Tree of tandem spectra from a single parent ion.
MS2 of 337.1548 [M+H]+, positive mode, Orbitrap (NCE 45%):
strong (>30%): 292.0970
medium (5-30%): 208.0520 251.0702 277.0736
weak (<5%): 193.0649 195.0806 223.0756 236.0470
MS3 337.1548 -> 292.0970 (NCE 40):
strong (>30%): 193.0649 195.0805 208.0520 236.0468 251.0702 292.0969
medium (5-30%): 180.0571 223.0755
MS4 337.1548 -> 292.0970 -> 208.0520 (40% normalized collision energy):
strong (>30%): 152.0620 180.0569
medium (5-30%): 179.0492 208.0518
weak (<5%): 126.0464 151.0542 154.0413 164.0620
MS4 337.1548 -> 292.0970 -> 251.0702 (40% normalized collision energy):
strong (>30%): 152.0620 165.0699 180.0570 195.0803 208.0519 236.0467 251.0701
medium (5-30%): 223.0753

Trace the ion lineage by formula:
C20H21N2O3+ -(C2H7N)-> C18H14NO3+ -(C4H6NO)-> C14H8O2+
C20H21N2O3+ -(C2H7N)-> C18H14NO3+ -(C2H3N)-> C16H11O3+
1. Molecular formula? C20H20N2O3
2. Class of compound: Carbonyl compounds
3. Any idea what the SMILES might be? c1(OC)ccc2occ(C(=O)c3ccc(N=C(C)N(C)C)cc3)c2c1
